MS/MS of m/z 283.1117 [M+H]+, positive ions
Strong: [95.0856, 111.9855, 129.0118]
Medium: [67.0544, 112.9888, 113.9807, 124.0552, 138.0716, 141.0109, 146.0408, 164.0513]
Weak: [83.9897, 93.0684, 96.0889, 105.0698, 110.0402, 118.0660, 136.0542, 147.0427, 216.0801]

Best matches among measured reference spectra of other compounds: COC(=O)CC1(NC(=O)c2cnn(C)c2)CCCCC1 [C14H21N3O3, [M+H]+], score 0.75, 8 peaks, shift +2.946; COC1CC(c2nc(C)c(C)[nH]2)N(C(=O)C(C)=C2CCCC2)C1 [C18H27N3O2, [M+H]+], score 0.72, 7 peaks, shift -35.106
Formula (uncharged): C13H18N2O3S
Elemental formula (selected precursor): C13H19N2O3S+
Major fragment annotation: 141.0109 C5H5N2OS+, 129.0118 C4H5N2OS+, 111.9855 C4H2NOS+, 105.0698 C8H9+, 95.0856 C7H11+, 93.0684 C7H9+, 83.9897 C3H2NS+, 67.0544 C5H7+
Detected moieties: ester; amide; methoxy; thiazole
What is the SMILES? C(=O)(OC)C1(CNC(=O)c2cscn2)CCCCC1
MS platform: Bruker timsTOF Pro 2
Energy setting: 40 eV
Collision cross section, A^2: 161.4
